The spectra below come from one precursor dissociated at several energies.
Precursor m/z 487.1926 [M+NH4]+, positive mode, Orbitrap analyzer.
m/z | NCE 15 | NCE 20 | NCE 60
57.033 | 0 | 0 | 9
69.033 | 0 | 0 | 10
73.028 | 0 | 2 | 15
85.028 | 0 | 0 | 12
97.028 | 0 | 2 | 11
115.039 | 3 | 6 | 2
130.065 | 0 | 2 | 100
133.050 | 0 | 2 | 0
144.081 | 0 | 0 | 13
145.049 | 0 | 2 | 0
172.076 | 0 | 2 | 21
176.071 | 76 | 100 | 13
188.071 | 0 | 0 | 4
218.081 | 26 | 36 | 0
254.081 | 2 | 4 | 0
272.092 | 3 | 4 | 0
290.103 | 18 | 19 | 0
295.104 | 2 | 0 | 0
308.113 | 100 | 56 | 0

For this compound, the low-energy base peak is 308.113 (C15H18NO6+) and the high-energy base peak is 130.065 (C9H8N+).
Formula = C21H27NO11
Class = Indoles and derivatives / Indolyl carboxylic acids and derivatives
Smiles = O=C(O)Cc1cn(C2OCC(O)C(O)C2OC2OC(CO)C(O)C(O)C2O)c2ccccc12
